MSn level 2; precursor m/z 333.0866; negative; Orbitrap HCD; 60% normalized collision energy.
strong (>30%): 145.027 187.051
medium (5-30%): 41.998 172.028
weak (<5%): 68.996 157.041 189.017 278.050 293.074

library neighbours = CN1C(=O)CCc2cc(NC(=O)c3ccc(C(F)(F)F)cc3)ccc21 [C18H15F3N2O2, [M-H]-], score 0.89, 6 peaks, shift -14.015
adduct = [M-H]-
formula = C17H13F3N2O2
smiles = CN1C(=O)Cc2cc(NC(=O)c3ccccc3C(F)(F)F)ccc21
